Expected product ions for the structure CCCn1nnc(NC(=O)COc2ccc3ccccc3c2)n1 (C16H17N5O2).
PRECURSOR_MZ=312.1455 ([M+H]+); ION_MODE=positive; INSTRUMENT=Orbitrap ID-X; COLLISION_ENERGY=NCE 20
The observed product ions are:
312.146=9
294.135=95
266.129=8
252.087=6
224.082=12
210.079=15
185.059=17
168.088=21
157.065=39
128.093=100
126.041=17
86.046=23
